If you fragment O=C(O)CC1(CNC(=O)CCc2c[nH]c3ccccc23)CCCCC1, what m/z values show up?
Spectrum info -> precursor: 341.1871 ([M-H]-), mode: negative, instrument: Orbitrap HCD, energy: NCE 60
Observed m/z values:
41.0027 / 8 "C2HO-"
41.9980 / 3 "CNO-"
58.0291 / 4 "C2H4NO-"
116.0497 / 7 "C8H6N-"
142.0651 / 13 "C10H8N-"
144.0807 / 13 "C10H10N-"
150.1277 / 5 "C10H16N-"
152.1069 / 76 "C9H14NO-"
168.1380 / 100 "C10H18NO-"
170.1174 / 33 "C9H16NO2-"
